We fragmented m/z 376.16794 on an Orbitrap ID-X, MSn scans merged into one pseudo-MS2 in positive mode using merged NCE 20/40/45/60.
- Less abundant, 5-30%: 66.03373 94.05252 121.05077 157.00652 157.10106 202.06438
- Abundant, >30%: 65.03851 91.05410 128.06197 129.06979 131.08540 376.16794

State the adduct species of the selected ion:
[M+H]+
neutral_monoisotopic_mass:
375.1617
What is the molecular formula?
C19H25N3O3S
Which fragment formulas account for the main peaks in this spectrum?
131.08540 C10H11+, 129.06979 C10H9+, 128.06197 C10H8+, 91.05410 C7H7+, 65.03851 C5H5+
Inferred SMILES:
S(=O)(=O)(c1ccc(NCC2(c3ccccc3)CCOCC2)nc1)N(C)C
Name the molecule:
N,N-dimethyl-6-{[(4-phenyloxan-4-yl)methyl]amino}pyridine-3-sulfonamide
